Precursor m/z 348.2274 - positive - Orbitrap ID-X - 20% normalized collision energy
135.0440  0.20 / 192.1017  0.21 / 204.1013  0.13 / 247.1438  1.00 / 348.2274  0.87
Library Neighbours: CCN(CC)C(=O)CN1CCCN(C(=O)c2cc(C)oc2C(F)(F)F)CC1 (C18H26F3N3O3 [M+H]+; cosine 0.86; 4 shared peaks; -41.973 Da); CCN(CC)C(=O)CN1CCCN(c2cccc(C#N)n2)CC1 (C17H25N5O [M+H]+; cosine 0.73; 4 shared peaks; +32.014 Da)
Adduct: [M+H]+
Candidate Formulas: C9H27F2N9O3 (-1.1 ppm), C19H29N3O3 (-2.2 ppm), C12H26FN9O2 (+2.2 ppm), C12H29N9OS (-4.2 ppm), C17H28F3N3O (+4.8 ppm); 10 CHNOPSFCl formulas within 5 ppm
Formula: C19H29N3O3
Fragments: 247.1438 C14H19N2O2+, 204.1013 C12H14NO2+, 192.1017 C11H14NO2+, 135.0440 C8H7O2+
Diagnostic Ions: 135.0440 = methylenedioxybenzyl or methoxybenzoyl
Smiles: CCN(CC)C(=O)CN1CCCN(C(=O)c2ccccc2OC)CC1
